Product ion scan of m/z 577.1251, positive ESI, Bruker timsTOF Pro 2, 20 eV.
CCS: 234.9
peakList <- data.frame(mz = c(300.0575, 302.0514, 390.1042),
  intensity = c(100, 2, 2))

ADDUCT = [2M+Na]+
NEUTRAL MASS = 277.0685
FORMULA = C13H12FN3OS
FRAGMENTS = 300.0575 C13H12FN3NaOS+
